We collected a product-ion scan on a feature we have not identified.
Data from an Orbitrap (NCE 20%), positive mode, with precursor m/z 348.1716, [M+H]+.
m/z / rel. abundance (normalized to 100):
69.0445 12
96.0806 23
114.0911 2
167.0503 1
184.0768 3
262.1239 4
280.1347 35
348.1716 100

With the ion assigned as [M+H]+, the free molecule has mass 348.1716 - 1.0073 = 347.1643.
Of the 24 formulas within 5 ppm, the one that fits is C18H22FN3O3 (-0.6 ppm, RDBE 9).
Key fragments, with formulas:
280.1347 C15H19FNO3+, loss of C3H4N2
262.1239 C15H17FNO2+, loss of C3H6N2O
184.0768 C9H11FNO2+, loss of C9H12N2O
96.0806 C6H10N+, loss of C12H13FN2O3
69.0445 C3H5N2+, loss of C15H18FNO3
Substructure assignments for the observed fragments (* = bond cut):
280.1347 *CC1CC(O)C(NC(=O)CCOc2ccccc2F)C1
262.1239 *CC1CC(*)C(NC(=O)CCOc2ccccc2F)C1
184.0768 *NC(=O)CCOc1ccccc1F
69.0445 *n1ccnc1
Pretty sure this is rac-3-(2-fluorophenoxy)-N-[(1R,2R)-2-hydroxy-4-[(1H-imidazol-1-yl)methyl]cyclopentyl]propanamide, C18H22FN3O3, SMILES O=C(CCOc1ccccc1F)NC1CC(Cn2ccnc2)CC1O.
